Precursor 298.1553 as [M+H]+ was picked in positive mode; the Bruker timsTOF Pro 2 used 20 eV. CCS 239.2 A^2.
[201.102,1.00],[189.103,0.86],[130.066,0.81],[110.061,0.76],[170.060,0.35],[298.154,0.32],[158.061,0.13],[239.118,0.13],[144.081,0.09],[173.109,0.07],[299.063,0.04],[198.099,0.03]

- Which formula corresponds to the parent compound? C17H19N3O2
- Which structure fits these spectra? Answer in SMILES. Cc1noc(C)c1CN(C)C(=O)Cc1c[nH]c2ccccc12
